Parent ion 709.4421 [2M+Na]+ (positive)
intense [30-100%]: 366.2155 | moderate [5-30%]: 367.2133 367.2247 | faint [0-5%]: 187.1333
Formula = C20H29N3O2
Precursor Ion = C40H58N6NaO4+
Instrument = Bruker timsTOF Pro 2
Collision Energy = 20 eV
Ccs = 273.3
